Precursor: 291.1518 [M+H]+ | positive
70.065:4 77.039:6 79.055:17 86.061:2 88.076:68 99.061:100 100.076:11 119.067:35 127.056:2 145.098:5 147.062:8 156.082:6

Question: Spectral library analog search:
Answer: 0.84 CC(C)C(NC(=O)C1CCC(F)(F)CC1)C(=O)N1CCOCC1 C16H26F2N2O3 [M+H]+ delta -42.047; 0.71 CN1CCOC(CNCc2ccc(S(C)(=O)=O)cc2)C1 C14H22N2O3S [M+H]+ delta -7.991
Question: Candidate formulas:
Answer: C13H20F2N2O3 (+1.1 ppm), C7H21F2N6O2P (+4.7 ppm), C14H27O2PS (-8.3 ppm); 22 CHNOPSFCl formulas within 10 ppm
Question: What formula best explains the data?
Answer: C13H20F2N2O3
Question: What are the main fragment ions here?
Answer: 156.082 C8H11FNO+, 147.062 C7H9F2O+, 145.098 C6H13N2O2+, 119.067 C6H9F2+, 100.076 C5H10NO+, 99.061 C6H8F+, 88.076 C4H10NO+, 79.055 C6H7+
Question: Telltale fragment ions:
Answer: 100.076 = methylene-morpholinium
Question: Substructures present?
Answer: amide, morpholine
Question: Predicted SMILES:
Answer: O=C(NCC(=O)N1CCOCC1)C1CCC(F)(F)CC1
Question: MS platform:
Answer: Bruker timsTOF Pro 2
Question: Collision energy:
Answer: 40 eV
